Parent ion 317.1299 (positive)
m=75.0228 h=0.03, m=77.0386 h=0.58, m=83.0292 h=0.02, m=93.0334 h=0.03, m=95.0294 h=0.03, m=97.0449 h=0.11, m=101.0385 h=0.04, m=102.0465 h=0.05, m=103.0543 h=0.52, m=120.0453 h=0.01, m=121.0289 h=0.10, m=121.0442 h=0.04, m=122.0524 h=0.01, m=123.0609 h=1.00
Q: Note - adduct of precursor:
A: [M+H]+
Q: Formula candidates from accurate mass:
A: C17H17FN2O3 (+1.0 ppm), C17H20ClF3 (+6.5 ppm), C11H22ClFN2O5 (+7.9 ppm); 52 CHNOPSFCl formulas within 10 ppm
Q: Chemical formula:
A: C17H17FN2O3
Q: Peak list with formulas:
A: 123.0609 C8H8F+; 121.0442 C8H6F+; 121.0289 C7H5O2+; 103.0543 C8H7+; 102.0465 C8H6+; 101.0385 C8H5+; 97.0449 C6H6F+; 77.0386 C6H5+
Q: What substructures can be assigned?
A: amide, benzene ring, aryl fluoride
Q: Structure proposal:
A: O(CC(N)=O)c1ccc(C(=O)NCc2ccc(C)c(F)c2)cc1
Q: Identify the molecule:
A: 4-(carbamoylmethoxy)-N-[(3-fluoro-4-methylphenyl)methyl]benzamide
Q: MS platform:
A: Bruker timsTOF Pro 2
Q: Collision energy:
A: 60 eV
Q: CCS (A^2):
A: 181.5
